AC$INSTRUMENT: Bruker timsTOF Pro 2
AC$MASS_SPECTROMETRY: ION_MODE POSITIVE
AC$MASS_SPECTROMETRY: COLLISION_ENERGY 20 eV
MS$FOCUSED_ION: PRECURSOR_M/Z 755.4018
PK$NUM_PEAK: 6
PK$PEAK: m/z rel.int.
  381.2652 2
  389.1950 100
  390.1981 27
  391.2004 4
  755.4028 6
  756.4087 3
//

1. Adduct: [2M+Na]+
2. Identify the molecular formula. C21H26N4O2
